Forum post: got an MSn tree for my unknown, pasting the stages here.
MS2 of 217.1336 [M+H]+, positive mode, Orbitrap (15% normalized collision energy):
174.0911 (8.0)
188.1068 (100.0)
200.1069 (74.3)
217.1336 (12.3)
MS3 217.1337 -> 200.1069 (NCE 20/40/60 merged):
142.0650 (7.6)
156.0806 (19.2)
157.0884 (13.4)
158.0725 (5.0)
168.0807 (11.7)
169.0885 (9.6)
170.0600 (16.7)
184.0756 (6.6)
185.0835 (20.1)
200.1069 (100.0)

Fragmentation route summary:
C13H17N2O+ -(H3N)-> C13H14NO+
formula	C13H16N2O
class	Alkaloids and derivatives > Harmala alkaloids
smiles	O(C)c1ccc2c3c([nH]c2c1)C(C)NCC3
name	Tetrahydroharmine
